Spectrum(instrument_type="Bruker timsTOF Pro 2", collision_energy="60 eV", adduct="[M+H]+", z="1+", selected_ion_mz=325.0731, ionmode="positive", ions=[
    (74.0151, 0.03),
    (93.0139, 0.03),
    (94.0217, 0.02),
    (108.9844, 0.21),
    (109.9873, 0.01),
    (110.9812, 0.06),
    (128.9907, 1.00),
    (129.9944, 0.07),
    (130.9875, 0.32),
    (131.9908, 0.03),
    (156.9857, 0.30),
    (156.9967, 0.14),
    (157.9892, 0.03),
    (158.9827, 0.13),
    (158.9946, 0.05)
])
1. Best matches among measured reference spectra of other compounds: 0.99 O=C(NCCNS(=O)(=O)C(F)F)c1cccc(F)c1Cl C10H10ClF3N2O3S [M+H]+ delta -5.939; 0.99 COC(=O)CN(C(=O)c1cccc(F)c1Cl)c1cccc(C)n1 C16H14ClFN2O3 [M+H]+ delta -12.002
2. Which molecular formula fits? C13H13ClF4N2O
3. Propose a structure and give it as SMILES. c1(F)cccc(C(=O)N2CC(N)CCC2C(F)(F)F)c1Cl
4. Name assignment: 1-(2-chloro-3-fluorobenzoyl)-6-(trifluoromethyl)piperidin-3-amine
